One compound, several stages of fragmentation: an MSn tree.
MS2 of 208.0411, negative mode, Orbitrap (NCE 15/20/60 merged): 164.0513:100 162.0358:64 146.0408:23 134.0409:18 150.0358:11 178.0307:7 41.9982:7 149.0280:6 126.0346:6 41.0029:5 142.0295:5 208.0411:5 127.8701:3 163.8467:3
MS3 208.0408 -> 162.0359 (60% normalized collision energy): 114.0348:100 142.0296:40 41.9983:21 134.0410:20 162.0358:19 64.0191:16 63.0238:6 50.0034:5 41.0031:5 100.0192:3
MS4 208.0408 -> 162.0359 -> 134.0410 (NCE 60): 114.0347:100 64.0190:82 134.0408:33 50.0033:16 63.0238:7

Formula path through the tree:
C10H7FNO3- -(CH2O2)-> C9H5FNO- -(CO)-> C8H5FN-
What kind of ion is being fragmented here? [M-H]-. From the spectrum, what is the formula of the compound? C10H8FNO3. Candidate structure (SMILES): O=C1CC(C(=O)O)c2ccc(F)cc2N1.
